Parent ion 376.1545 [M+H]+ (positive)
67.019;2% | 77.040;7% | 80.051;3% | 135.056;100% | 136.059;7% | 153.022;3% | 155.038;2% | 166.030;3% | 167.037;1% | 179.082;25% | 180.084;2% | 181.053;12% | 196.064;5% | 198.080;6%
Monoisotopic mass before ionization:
375.1462
Which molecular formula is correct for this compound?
C18H22ClN5O2
Count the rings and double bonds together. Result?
10
Report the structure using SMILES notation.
CC1Cc2c(C(=O)N3CCC(c4ncc(Cl)cn4)CC3)n[nH]c2C(C)O1
Which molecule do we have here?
rac-5-chloro-2-{1-[(5R,7S)-5,7-dimethyl-1H,4H,5H,7H-pyrano[3,4-c]pyrazole-3-carbonyl]piperidin-4-yl}pyrimidine
Instrument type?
Bruker timsTOF Pro 2
CE:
60 eV
CCS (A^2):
193.6
